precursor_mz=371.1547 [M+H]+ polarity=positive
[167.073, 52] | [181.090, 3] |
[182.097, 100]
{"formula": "C19H22N4O2S", "precursor_ion": "C19H23N4O2S+", "fragments": "182.097 C13H12N+, 167.073 C12H9N+", "smiles": "Cc1ccc(C(NS(=O)(=O)c2c(C)nn(C)c2C)c2ccccn2)cc1", "name": "1,3,5-trimethyl-N-[(4-methylphenyl)(pyridin-2-yl)methyl]-1H-pyrazole-4-sulfonamide", "instrument": "Bruker timsTOF Pro 2", "collision_energy": "40 eV", "ccs": "187.8"}
